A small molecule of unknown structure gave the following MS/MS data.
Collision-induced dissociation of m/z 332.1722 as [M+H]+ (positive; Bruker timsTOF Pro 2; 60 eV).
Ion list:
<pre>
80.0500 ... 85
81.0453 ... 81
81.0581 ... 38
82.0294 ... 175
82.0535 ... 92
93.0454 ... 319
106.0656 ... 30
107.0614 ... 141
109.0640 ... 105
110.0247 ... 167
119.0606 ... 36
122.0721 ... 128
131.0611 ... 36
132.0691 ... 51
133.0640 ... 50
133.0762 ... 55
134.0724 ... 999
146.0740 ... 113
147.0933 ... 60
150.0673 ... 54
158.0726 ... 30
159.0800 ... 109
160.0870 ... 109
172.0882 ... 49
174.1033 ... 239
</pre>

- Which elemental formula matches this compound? C16H21N5O3
- Suggested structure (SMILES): c1c(C)noc1C(=O)NCC1CC(OC)CN1c1cc(C)ncn1
